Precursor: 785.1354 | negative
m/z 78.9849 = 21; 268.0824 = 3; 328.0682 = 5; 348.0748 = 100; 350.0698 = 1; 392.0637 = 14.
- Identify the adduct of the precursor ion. [2M-H]-
- Give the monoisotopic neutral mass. 393.0716
- Write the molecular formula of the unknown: C15H20FNO6S2
- Parent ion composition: C30H39F2N2O12S4-
- Rings/DBs: 6
- Enter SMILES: CS(=O)(=O)CC1CCC(NS(=O)(=O)c2ccc(C(=O)O)cc2F)CC1
- Instrument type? Bruker timsTOF Pro 2
- CE: 60 eV
- Collision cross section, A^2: 260.2
